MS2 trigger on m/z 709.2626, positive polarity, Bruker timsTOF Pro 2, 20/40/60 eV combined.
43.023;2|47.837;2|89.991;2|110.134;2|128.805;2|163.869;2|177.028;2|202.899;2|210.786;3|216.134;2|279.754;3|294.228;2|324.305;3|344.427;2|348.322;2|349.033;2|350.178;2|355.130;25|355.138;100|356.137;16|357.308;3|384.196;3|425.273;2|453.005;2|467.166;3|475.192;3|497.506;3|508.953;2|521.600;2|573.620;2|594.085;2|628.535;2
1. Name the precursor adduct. [2M+H]+
2. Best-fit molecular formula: C19H16F2N4O
3. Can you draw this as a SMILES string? O=C(Cc1ccc(F)cc1F)Nc1cccc(-c2nc(C3CC3)n[nH]2)c1
